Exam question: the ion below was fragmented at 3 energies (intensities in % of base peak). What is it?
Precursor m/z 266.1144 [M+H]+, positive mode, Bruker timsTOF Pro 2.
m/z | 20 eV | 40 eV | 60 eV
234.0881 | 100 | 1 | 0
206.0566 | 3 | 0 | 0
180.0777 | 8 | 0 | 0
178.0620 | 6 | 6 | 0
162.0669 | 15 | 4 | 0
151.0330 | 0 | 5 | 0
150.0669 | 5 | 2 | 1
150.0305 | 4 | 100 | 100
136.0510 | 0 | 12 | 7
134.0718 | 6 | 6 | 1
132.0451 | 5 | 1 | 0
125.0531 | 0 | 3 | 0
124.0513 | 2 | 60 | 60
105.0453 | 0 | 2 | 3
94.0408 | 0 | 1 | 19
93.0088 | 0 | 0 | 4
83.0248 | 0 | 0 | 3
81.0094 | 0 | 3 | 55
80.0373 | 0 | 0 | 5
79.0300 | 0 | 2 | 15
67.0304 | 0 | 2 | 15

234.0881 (C11H12N3O3+) rules the low-energy spectrum, and 150.0305 (C6H4N3O2+) rules the high-energy one.
FRAGMENTS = 234.0881 C11H12N3O3+; 162.0669 C8H8N3O+; 150.0305 C6H4N3O2+; 136.0510 C6H6N3O+; 124.0513 C5H6N3O+; 94.0408 C4H4N3+; 79.0300 C4H3N2+
FORMULA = C12H15N3O4
SMILES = C#CCOCCC(=O)Nc1cc(C(=O)OC)nn1C
